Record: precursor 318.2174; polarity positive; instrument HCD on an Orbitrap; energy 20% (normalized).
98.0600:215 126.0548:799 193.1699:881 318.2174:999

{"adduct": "[M+H]+", "candidate_formulas": "C18H27N3O2 (-0.6 ppm), C11H27N9S (-2.8 ppm), C13H27F4N3O (+3.5 ppm), C11H24FN9O (+4.2 ppm); 7 CHNOPSFCl formulas within 5 ppm", "formula": "C18H27N3O2", "rdbe": "7", "smiles": "C12(CCCCC1)C1CCCCC1=NN2C(=O)CN1CCCC1=O"}
